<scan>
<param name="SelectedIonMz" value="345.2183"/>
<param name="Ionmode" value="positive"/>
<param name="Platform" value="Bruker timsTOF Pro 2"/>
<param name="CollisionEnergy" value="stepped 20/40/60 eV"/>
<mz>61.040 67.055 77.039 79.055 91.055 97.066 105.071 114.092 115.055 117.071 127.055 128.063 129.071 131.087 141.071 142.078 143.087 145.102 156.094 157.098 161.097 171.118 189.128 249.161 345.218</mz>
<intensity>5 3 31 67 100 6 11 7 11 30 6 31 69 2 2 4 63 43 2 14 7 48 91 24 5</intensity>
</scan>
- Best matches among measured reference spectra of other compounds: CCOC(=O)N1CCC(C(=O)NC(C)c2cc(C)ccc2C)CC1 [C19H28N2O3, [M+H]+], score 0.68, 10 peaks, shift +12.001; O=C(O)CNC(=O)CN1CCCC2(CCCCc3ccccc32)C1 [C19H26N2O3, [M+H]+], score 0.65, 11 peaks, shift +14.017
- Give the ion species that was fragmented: [M+H]+
- Exact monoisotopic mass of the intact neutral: 344.2100
- Formulas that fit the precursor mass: C19H33ClO3 (-2.3 ppm), C20H28N2O3 (+3.0 ppm), C18H25FN6 (-4.2 ppm), C15H26F2N6O (-7.5 ppm), C17H30ClFN4 (-9.5 ppm); 26 CHNOPSFCl formulas within 10 ppm
- Assigned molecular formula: C20H28N2O3
- double_bond_equivalents: 8
- Substructures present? alcohol, urea, benzene ring
- Putative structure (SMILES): O=C(NC1C=CC(CO)C1)NC(CC1CCOCC1)c1ccccc1
